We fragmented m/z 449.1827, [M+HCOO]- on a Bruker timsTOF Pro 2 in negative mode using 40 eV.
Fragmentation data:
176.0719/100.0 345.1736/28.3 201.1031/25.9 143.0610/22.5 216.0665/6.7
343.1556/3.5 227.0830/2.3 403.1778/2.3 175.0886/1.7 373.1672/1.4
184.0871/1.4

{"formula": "C23H24N4O3", "smiles": "c1ccc(N2CCCC2=O)cc1OCC(=O)NC(C)c1ccc(-n2ccnc2)cc1"}
